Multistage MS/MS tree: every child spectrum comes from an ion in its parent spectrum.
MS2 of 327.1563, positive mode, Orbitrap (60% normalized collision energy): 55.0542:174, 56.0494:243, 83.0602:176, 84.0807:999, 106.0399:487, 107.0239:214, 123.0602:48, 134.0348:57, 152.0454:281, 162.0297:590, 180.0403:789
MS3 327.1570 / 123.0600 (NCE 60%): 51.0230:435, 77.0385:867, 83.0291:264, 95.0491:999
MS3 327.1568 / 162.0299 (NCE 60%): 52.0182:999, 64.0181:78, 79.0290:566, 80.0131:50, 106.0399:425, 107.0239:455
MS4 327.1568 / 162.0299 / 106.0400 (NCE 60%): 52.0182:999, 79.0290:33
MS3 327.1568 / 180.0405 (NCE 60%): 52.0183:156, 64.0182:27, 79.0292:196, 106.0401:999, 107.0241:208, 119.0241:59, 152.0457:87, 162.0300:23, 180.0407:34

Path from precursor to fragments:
C16H19N6O2+, minus C9H15N3 gives C7H4N3O2+, minus C2O2 gives C5H4N3+
1. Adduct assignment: [M+H]+
2. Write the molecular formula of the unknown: C16H18N6O2
3. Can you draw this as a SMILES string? Cc1cnn(C2CCN(C(=O)c3ccnc4[nH]c(=O)[nH]c34)CC2)c1
